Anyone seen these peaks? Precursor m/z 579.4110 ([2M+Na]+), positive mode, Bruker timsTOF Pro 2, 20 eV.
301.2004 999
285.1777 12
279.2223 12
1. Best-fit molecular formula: C15H26N4O
2. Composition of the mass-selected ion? C30H52N8NaO2+
